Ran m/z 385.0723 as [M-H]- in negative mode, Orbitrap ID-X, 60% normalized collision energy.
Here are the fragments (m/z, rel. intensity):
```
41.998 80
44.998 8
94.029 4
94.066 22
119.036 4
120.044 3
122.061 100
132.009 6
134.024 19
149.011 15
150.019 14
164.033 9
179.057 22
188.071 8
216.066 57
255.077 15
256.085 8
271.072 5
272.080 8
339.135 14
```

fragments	179.057 C7H7N4O2-; 164.033 C6H4N4O2-; 120.044 C5H4N4-; 119.036 C5H3N4-; 41.998 CNO-
diagnostic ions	41.998 = cyanate
formula	C16H14N6O4S
smiles	Cn1ccnc1C1(CNC(=O)c2cc3cc[nH]c(=O)c3s2)NC(=O)NC1=O
